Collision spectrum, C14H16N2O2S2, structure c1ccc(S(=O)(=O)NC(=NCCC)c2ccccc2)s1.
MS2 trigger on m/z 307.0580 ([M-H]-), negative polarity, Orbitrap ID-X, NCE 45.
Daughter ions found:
82.9955 27
96.9985 100
140.0532 4
146.9573 13
